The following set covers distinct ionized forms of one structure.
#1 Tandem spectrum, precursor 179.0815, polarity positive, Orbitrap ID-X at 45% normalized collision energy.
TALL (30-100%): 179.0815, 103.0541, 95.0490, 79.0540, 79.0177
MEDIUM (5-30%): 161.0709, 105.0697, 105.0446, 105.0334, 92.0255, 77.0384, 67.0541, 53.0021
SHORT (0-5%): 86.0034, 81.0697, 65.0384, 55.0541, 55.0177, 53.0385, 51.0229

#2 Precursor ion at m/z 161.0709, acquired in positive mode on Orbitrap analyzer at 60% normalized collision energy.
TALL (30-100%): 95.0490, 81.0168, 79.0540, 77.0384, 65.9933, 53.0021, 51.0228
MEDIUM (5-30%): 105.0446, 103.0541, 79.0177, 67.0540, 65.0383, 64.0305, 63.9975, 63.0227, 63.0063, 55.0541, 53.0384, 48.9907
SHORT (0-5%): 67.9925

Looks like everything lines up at 178.0742 from 179.0815 as [M+H]+; 178.0742 from 161.0709 as [M+H-H2O]+ neutral.
Molecular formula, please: C9H10N2O2
Key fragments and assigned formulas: from the [M+H]+ precursor, 161.0709 C9H9N2O+, 105.0446 C6H5N2+, 67.0541 C5H7+, 53.0385 C4H5+, 51.0229 C4H3+
Compound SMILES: O=C(O)c1cc2n(n1)CC1(CC1)C2
